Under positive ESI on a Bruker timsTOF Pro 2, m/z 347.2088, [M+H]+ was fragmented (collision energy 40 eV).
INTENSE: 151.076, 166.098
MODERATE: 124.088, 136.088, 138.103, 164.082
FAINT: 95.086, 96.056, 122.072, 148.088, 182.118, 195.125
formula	C18H26N4O3
precursor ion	C18H27N4O3+
fragments	166.098 C8H12N3O+, 151.076 C9H11O2+, 136.088 C7H10N3+
smiles	CCc1cc(C(=O)N(C)CC2OCCC2c2nc(C)n[nH]2)oc1CC
